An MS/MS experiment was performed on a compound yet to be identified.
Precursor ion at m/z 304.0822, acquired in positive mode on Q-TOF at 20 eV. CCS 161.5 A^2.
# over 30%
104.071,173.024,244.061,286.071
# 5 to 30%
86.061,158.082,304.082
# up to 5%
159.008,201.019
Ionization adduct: [M+H]+
Write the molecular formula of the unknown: C13H15F2NO3S
Identify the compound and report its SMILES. CN(CCC(=O)O)C(=O)CCSc1cc(F)ccc1F
Identify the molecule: 3-{3-[(2,5-difluorophenyl)sulfanyl]-N-methylpropanamido}propanoic acid
